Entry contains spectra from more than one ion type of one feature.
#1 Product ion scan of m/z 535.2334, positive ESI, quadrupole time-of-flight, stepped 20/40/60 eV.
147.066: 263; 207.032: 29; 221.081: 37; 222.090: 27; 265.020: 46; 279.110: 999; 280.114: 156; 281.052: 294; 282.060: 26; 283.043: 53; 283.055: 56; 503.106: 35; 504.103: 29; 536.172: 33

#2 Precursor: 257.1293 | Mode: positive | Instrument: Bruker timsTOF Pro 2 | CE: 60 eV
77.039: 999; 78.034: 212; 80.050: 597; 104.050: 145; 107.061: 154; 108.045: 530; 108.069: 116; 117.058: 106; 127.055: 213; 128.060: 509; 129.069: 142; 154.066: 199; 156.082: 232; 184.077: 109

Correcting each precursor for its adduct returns 256.1221 from 535.2334 as [2M+Na]+; 256.1220 from 257.1293 as [M+H]+.
{"formula": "C15H16N2O2", "fragments": "from the [2M+Na]+ precursor, 279.110 C15H16N2NaO2+", "smiles": "CCC(=O)NCc1ccc(Oc2ccccc2)nc1"}
